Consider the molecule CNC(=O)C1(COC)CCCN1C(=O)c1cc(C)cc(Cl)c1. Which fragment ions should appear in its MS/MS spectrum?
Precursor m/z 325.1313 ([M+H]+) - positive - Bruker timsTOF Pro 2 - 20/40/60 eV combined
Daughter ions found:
# Strong (over 30%)
125.0158 [C7H6Cl+], 153.0110 [C8H6ClO+], 266.0947 [C14H17ClNO2+]
# Medium (5 to 30%)
89.0388 [C7H5+], 114.0912 [C6H12NO+], 293.1074 [C15H18ClN2O2+]
# Weak (up to 5%)
99.0003, 294.0880 [C15H17ClNO3+]
CCS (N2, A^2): 176.4
